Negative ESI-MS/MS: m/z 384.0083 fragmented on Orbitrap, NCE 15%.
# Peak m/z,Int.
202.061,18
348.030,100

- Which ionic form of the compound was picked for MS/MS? [M+Cl]-
- Monoisotopic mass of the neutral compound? 349.0385
- Assign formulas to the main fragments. 348.030 C16H12Cl2N3O2-
- Neutral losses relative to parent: ClH (hydrogen chloride) to 348.030
- Elemental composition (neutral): C16H13Cl2N3O2
- Rings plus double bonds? 11
- Give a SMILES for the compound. O=C(Nc1ccnc(NC(=O)C2CC2)c1)c1c(Cl)cccc1Cl
